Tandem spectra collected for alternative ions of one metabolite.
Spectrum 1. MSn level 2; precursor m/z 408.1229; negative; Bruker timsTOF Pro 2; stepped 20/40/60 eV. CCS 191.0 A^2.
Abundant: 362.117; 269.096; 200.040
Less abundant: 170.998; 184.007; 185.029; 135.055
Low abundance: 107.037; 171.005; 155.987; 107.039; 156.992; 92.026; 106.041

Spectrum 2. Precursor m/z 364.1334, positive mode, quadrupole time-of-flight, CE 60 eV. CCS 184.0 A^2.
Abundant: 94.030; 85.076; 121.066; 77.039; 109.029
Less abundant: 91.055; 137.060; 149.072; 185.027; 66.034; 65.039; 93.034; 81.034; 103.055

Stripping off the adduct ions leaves 363.1247 from 408.1229 as [M+HCOO]-; 363.1261 from 364.1334 as [M+H]+.
FORMULA: C17H21N3O4S
FRAGMENTS: from the [M+HCOO]- precursor, 362.117 C17H20N3O4S-; 269.096 C12H17N2O3S-; 200.040 C8H10NO3S-; 185.029 C8H9O3S-; 184.007 C7H6NO3S-
SMILES: c1(OCC)ccc(S(=O)(=O)N2CCN(C(=O)c3ccc[nH]3)CC2)cc1
